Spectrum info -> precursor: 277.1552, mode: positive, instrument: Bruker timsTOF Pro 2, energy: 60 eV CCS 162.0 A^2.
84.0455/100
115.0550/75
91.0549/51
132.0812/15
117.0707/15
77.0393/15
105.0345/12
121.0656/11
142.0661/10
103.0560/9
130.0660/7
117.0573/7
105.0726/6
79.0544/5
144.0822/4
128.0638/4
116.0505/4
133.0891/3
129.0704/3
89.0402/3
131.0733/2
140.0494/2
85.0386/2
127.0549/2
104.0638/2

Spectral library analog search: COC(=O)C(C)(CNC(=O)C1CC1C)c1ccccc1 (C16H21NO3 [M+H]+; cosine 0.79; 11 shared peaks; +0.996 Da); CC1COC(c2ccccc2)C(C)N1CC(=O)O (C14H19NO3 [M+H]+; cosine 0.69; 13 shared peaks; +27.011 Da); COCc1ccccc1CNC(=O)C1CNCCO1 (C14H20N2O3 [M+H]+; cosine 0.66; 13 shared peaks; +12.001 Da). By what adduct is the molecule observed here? [M+H]+. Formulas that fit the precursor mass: C15H20N2O3 (+1.9 ppm), C10H21ClN6O (+5.0 ppm), C8H17FN8O2 (+7.5 ppm); 13 CHNOPSFCl formulas within 10 ppm. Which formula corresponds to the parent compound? C15H20N2O3. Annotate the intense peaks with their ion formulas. 132.0812 C9H10N+; 115.0550 C9H7+; 84.0455 C4H6NO+. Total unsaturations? 7. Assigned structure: C1CCN1C(=O)NCC(C)(C(=O)OC)c1ccccc1. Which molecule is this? methyl 3-[(azetidine-1-carbonyl)amino]-2-methyl-2-phenylpropanoate.
